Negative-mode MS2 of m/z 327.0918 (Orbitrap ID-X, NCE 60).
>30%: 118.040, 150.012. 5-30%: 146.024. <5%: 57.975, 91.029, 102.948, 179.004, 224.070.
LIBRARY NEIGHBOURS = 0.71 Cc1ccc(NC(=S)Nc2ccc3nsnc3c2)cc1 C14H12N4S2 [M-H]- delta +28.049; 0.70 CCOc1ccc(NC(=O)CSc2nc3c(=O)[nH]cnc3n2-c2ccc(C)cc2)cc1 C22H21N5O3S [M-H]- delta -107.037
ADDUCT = [M-H]-
NEUTRAL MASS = 328.0994
CANDIDATE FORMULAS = C16H16N4O2S (-1.0 ppm), C14H10F2N8 (-1.7 ppm), C9H19ClFN6O2P (+3.4 ppm), C18H17ClN2O2 (+3.7 ppm); 35 CHNOPSFCl formulas within 5 ppm
FORMULA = C16H16N4O2S
RDBE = 11
SMILES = CCOc1ccc(NC(=O)CSc2nnc3ccccn23)cc1
